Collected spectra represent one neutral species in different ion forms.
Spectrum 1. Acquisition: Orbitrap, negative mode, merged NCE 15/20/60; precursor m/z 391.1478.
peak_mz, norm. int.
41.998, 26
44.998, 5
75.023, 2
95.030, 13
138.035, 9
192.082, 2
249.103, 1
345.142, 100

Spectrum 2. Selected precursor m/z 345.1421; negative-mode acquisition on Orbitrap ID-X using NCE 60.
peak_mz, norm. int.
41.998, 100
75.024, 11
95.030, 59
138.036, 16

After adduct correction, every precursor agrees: 346.1496 from 391.1478 as [M+HCOO]-; 346.1494 from 345.1421 as [M-H]-.
{"formula": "C19H20F2N2O2", "fragments": "from the [M-H]- precursor, 138.036 C7H5FNO-; 95.030 C6H4F-; 75.024 C6H3-; 41.998 CNO-", "smiles": "CC(C)(CNC(=O)c1cccc(F)c1)CNC(=O)c1cccc(F)c1"}
